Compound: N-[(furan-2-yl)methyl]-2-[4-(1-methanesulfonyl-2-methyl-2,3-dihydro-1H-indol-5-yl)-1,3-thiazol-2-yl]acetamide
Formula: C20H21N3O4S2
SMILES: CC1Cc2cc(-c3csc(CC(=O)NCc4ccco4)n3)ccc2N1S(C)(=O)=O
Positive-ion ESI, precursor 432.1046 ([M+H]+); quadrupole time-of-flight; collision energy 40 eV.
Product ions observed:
m/z 81.0337, rel 1.00, ann C5H5O+ | m/z 227.0639, rel 0.02, ann C13H11N2S+ | m/z 228.0715, rel 0.04 | m/z 272.0849, rel 0.06, ann C14H14N3OS+ | m/z 307.0563, rel 0.07, ann C14H15N2O2S2+ | m/z 335.0528, rel 0.03, ann C15H15N2O3S2+ | m/z 338.0955, rel 0.10, ann C18H16N3O2S+
Collision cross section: 212.1
